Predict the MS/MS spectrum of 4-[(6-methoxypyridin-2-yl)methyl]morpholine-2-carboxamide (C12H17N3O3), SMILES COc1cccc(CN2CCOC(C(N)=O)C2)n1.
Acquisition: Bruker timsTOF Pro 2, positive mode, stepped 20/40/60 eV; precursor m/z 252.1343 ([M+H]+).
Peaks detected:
77.039 18,
78.036 6,
79.042 16,
79.054 7,
85.052 15,
92.050 9,
94.065 10,
107.037 11,
122.060 53,
123.068 16,
136.076 5,
143.082 5,
148.072 5,
151.087 6,
165.103 10,
179.082 7,
207.113 66,
234.124 5,
235.108 11,
252.135 100
